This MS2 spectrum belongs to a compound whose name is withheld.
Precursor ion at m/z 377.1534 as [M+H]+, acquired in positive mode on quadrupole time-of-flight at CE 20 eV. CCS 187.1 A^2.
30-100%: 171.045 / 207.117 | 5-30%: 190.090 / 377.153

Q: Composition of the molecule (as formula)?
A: C19H24N2O4S
Q: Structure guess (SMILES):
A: CCCS(=O)(=O)N1CCC(NC(=O)c2ccc3ccccc3c2O)CC1
